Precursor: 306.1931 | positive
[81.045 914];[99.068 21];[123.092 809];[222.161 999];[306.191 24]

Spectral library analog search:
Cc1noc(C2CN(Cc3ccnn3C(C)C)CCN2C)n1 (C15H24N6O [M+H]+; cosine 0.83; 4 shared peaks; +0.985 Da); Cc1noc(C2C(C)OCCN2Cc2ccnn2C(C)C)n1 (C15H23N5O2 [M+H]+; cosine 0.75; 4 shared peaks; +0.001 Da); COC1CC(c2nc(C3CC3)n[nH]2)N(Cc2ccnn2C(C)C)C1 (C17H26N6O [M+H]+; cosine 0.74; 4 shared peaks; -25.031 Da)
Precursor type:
[M+H]+
Formula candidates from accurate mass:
C15H23N5O2 (+2.1 ppm), C14H27NO6 (+6.5 ppm), C10H21F2N9 (-9.7 ppm); 10 CHNOPSFCl formulas within 10 ppm
Formula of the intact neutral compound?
C15H23N5O2
Which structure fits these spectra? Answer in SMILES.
C(c1ccn(C(C)C)n1)N1CCOC(C)C1c1nc(C)no1
Instrument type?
Bruker timsTOF Pro 2
Collision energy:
stepped 20/40/60 eV
CCS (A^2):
169.2
